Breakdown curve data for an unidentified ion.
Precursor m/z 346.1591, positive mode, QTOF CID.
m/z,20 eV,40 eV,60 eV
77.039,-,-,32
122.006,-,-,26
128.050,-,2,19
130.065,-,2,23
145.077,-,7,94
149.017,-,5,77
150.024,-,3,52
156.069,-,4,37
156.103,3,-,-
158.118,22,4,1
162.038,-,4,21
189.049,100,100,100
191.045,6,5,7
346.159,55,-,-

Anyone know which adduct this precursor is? [M+H]+. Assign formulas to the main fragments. 189.049 C10H9N2S+, 162.038 C9H8NS+, 158.118 C8H16NO2+, 150.024 C7H6N2S+, 149.017 C7H5N2S+, 122.006 C6H4NS+, 77.039 C6H5+. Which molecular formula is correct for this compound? C18H23N3O2S. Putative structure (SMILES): CC1CC(C(=O)O)CC(C)N1Cc1csc(Nc2ccccc2)n1.
